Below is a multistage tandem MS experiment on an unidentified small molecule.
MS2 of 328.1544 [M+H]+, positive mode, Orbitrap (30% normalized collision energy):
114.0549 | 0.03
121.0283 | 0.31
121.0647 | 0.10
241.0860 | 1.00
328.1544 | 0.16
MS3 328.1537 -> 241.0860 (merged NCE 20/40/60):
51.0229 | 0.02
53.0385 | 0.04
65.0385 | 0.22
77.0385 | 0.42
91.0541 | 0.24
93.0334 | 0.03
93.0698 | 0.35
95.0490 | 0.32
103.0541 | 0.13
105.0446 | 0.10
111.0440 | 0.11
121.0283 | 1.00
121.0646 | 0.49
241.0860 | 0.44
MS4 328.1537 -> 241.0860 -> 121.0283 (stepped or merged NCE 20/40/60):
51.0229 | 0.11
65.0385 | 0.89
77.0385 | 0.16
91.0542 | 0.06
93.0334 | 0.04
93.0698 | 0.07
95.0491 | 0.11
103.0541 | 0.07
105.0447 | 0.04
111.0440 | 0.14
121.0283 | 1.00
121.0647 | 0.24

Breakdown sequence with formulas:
C19H22NO4+ -(C4H9NO)-> C15H13O3+ -(C8H8O)-> C7H5O2+
Question: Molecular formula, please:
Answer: C19H21NO4
Question: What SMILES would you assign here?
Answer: O=C(c1ccc(OCCOc2ccccc2)cc1)N1CCOCC1
Question: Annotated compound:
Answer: 4-[4-(2-phenoxyethoxy)benzoyl]morpholine
